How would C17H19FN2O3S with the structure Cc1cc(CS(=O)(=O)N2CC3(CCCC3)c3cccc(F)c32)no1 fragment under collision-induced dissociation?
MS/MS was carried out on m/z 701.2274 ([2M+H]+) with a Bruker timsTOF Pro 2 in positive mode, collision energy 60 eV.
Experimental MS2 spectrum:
abundant (>30%): 190.103 [C12H13FN+], 191.109 | less abundant (5-30%): 156.081 [C11H10N+]
